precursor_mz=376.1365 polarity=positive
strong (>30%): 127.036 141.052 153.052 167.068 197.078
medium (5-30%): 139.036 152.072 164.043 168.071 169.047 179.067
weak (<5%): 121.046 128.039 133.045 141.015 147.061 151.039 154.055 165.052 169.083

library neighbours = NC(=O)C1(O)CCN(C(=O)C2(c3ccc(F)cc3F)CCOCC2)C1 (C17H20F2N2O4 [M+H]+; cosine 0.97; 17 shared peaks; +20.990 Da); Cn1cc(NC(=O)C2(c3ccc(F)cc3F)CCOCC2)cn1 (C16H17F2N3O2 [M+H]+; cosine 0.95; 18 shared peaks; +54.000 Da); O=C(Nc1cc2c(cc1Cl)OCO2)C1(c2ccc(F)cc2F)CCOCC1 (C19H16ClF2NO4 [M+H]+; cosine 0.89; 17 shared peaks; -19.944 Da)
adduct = [M+H]+
formula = C20H19F2NO4
groups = amide; benzene ring; aryl fluoride
name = 4-(2,4-difluorophenyl)-N-(2,3-dihydro-1,4-benzodioxin-5-yl)oxane-4-carboxamide
smiles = O=C(Nc1cccc2c1OCCO2)C1(c2ccc(F)cc2F)CCOCC1
instrument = Bruker timsTOF Pro 2
collision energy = 40 eV
ccs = 178.6
